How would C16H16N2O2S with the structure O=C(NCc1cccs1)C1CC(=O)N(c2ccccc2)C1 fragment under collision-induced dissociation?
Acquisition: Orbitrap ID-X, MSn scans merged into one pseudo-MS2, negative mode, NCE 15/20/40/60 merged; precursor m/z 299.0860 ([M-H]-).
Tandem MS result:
41.9984=194 CNO-, 55.0188=56 C3H3O-
56.9804=26, 82.0298=62 C4H4NO-
82.9961=672 C4H3S-, 86.9909=61
97.0170=94 C4H3NO2-, 98.0247=292 C4H4NO2-
110.0071=30 C5H4NS-, 110.0248=98 C5H4NO2-
138.0020=43 C6H4NOS-, 151.0224=22 C8H7OS-
165.9968=57, 166.0331=141 C8H8NOS-
194.0277=999 C9H8NO2S-
